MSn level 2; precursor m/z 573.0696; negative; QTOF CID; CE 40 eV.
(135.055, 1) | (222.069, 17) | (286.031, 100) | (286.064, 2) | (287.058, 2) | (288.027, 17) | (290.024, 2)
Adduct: [2M-H]-
Formula: C12H14ClNO3S
Fragments: 286.031 C12H13ClNO3S-, 222.069 C12H13ClNO-
Name: N-(3-chlorophenyl)-2-(1,1-dioxo-1lambda6-thiolan-3-yl)acetamide
Smiles: O=C(CC1CCS(=O)(=O)C1)Nc1cccc(Cl)c1
